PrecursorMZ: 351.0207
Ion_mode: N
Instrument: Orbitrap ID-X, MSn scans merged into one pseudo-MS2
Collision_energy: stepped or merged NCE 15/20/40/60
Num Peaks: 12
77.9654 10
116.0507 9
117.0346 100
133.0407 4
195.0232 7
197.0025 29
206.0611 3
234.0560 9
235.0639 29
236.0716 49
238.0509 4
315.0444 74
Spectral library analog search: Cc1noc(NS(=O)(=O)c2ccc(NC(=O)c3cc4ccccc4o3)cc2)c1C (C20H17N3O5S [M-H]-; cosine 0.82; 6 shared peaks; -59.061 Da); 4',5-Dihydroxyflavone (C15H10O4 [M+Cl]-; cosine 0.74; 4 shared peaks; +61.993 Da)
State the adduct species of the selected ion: [M+Cl]-
Formulas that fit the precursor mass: C15H12N2O4S (-1.5 ppm), C9H14ClF5O4 (+3.9 ppm), C21H7F3 (+4.2 ppm), C7H11ClF2N6O4 (+4.6 ppm); 41 CHNOPSFCl formulas within 5 ppm
Empirical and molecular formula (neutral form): C15H12N2O4S
Determine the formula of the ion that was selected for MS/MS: C15H12ClN2O4S-
Assign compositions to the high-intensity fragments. 315.0444 C15H11N2O4S-, 236.0716 C15H10NO2-, 117.0346 C8H5O-
Suggested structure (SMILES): NS(=O)(=O)c1ccc(Nc2cc(=O)oc3ccccc23)cc1
Name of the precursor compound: 4-[(2-oxochromen-4-yl)amino]benzenesulfonamide
